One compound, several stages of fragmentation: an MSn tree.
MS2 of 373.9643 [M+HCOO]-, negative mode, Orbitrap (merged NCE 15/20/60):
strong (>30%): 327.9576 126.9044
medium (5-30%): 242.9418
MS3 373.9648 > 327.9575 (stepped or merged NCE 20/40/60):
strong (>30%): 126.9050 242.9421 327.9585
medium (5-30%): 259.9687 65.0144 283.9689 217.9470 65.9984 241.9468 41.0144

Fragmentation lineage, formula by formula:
C11H9IN3O4- -(CH2O2)-> C10H7IN3O2-
{"formula": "C10H8IN3O2", "smiles": "Nc1nc(Oc2ccc(I)cc2)cc(=O)[nH]1", "name": "2-amino-6-(4-iodophenoxy)-4-pyrimidinol"}
